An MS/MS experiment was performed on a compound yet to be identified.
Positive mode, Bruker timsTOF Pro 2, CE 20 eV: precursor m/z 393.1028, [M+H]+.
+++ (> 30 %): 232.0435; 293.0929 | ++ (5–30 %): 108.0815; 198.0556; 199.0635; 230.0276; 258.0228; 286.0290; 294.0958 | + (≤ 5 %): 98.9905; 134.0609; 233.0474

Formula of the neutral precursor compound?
C20H16N4O3S
Elucidated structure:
Cc1ccc(NC(=O)c2oc3ccccc3c2NC(=O)c2snnc2C)cc1
